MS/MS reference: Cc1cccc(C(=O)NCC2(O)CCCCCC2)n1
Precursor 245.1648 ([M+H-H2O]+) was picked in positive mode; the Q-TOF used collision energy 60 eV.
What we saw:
>30%: 92.050 | 5-30%: 65.039 67.054 77.039 79.054 81.069 | <5%: 80.062 105.070
CCS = 165.3
